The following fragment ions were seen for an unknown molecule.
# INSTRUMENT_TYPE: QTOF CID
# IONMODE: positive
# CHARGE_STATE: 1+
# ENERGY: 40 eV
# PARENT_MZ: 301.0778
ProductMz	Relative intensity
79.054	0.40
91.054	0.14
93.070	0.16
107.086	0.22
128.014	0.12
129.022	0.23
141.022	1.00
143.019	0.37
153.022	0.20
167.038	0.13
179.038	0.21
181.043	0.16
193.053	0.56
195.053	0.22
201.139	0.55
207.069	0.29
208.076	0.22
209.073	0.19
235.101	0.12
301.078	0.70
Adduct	[M+H]+
Formula	C13H17ClN2O2S
Smiles	O=S1(=O)CCC2(CCCN(c3ncccc3Cl)C2)C1
